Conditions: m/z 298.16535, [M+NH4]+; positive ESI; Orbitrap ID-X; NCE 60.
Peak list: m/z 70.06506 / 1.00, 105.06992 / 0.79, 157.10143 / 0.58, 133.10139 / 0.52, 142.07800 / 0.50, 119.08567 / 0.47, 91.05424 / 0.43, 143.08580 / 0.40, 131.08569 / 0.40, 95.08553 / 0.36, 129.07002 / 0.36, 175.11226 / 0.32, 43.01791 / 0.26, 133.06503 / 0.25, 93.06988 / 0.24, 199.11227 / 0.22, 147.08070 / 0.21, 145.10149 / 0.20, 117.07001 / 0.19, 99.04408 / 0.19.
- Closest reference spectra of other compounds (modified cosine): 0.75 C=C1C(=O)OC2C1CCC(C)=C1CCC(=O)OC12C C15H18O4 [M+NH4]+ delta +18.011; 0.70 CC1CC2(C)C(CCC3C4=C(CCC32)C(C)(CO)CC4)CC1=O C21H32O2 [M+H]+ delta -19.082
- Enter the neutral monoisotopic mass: 280.1311
- Candidate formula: C15H20O5
- Which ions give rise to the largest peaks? 157.10143 C12H13+; 142.07800 C11H10+; 133.10139 C10H13+; 119.08567 C9H11+; 105.06992 C8H9+
- What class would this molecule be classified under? Terpene lactones
- Predicted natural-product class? Terpenoids; Sesquiterpenoids; Guaiane sesquiterpenoids
- Annotated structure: O=C1CCC2(O1)C(C)CCC1C(=C)C(=O)OC1C2(C)O
